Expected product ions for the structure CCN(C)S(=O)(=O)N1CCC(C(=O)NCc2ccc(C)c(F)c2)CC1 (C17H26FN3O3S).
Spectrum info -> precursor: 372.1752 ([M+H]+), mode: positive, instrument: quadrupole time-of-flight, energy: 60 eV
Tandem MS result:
**LARGE** 123.061
**MEDIUM** 77.039 82.065 103.055
**SMALL** 97.045
Collision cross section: 184.4
